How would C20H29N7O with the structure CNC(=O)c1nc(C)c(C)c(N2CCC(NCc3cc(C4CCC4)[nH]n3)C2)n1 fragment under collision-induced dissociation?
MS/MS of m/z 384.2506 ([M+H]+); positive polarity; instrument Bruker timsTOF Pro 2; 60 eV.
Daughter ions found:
above 30% of base peak | 163.0983 [C8H11N4+]	107.0606 [C6H7N2+]	174.1033 [C10H12N3+]	135.0921 [C8H11N2+]
5-30% | 191.1298 [C10H15N4+]	77.0386	205.1085 [C10H13N4O+]	157.0765 [C10H9N2+]
